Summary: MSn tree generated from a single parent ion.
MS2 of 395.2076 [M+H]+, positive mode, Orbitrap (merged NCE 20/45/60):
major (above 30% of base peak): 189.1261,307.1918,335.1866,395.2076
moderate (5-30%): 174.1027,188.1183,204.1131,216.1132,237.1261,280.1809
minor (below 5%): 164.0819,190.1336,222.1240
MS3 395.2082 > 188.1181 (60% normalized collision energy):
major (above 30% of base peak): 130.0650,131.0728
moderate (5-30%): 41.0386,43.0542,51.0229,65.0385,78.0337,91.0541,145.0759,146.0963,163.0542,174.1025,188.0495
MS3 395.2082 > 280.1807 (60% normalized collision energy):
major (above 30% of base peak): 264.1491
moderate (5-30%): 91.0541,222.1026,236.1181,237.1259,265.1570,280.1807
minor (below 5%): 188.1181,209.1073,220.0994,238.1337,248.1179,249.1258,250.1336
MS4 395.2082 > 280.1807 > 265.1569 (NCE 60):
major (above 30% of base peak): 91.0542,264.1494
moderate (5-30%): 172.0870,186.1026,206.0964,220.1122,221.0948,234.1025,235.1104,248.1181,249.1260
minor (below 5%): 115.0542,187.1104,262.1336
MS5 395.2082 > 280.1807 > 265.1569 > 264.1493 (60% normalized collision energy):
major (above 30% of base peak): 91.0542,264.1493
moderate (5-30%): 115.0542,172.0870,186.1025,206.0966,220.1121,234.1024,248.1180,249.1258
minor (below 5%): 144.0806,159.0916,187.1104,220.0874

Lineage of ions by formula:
C22H27N4O3+ -(C11H13NO3)-> C11H14N3+
Q: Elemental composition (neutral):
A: C22H26N4O3
Q: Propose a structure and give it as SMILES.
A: O(C)C(=O)C(Cc1ccccc1)NC(=O)c1cc(C(C)C)nc2c1c(C)nn2C
Q: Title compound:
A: EiM08-20278
